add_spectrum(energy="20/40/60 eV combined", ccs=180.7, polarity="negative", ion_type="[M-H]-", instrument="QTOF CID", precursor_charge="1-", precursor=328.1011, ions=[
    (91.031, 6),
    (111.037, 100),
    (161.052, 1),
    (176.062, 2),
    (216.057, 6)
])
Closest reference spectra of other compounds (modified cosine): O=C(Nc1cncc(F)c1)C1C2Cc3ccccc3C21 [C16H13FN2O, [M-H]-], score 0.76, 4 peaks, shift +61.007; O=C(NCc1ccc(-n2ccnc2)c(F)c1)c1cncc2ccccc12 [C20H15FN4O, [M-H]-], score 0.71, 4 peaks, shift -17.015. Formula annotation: C16H13F2N5O. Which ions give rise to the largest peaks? 111.037 C5H4FN2-, 91.031 C5H3N2-. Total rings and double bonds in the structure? 12. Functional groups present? urea, benzene ring, pyridine, imidazole, aryl fluoride. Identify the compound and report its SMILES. O=C(NCc1ccc(-n2ccnc2)c(F)c1)Nc1ccncc1F. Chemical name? 1-{[3-fluoro-4-(1H-imidazol-1-yl)phenyl]methyl}-3-(3-fluoropyridin-4-yl)urea.
